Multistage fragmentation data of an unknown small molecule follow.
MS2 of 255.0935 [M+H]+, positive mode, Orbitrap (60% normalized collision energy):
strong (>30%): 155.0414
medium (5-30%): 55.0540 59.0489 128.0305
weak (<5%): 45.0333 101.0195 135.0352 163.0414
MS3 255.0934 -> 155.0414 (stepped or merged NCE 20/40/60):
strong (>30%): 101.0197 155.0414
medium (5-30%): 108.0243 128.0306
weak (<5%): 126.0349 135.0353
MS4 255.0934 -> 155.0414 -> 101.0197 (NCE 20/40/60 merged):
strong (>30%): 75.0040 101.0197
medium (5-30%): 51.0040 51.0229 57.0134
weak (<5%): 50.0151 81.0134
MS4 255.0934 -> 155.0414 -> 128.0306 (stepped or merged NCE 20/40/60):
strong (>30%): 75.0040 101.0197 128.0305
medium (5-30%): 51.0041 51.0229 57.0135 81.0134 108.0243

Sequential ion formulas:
C12H13F2N2O2+ -(C5H8O2)-> C7H5F2N2+ -(C2H2N2)-> C5H3F2+
C12H13F2N2O2+ -(C5H8O2)-> C7H5F2N2+ -(CHN)-> C6H4F2N+
What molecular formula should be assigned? C12H12F2N2O2. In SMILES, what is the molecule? CC(C)C(C(=O)O)n1cnc2cc(F)c(F)cc21. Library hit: 2-(5,6-difluoro-1H-1,3-benzodiazol-1-yl)-3-methylbutanoic acid.
